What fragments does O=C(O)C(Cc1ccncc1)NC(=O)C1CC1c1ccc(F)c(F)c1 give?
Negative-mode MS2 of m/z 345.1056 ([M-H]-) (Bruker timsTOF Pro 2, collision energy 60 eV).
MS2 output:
Strong | 78.0351, 92.0507
Medium | 104.0508, 119.0612
Weak | 117.0445, 151.0367, 153.0507
CCS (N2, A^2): 184.1
